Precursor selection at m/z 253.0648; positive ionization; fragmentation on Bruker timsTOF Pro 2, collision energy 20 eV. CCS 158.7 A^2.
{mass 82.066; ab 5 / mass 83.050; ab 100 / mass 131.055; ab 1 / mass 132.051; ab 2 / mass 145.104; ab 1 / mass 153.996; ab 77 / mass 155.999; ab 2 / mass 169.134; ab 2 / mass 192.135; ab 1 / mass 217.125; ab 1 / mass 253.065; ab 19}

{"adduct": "[M+H-CH3OH]+", "neutral_mass": "284.0831", "formula": "C12H16N2O4S", "fragments": "153.996 C6H4NO2S+, 83.050 C5H7O+, 82.066 C5H8N+", "smiles": "COC1(CNC(=O)c2cc(C(N)=O)cs2)CCOC1"}
